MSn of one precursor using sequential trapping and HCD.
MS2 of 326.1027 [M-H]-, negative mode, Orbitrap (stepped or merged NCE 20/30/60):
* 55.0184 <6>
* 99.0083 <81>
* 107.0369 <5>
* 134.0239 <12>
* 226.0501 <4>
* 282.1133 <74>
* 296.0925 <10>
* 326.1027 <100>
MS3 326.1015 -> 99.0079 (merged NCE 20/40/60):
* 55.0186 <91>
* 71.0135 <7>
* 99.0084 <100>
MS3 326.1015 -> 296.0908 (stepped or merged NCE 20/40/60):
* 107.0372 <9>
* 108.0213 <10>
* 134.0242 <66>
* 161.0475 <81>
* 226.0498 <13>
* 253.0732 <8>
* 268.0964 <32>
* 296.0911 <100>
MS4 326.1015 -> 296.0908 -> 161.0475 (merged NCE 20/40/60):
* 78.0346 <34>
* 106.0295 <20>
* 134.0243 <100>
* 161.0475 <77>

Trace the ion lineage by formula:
C18H16NO5- -(C14H13NO2)-> C4H3O3-
C18H16NO5- -(CH2O)-> C17H14NO4- -(C8H7O2)-> C9H7NO2-
FORMULA: C18H17NO5
SMILES: COc1ccccc1Oc1ccc(N2CC(C(=O)O)CC2=O)cc1
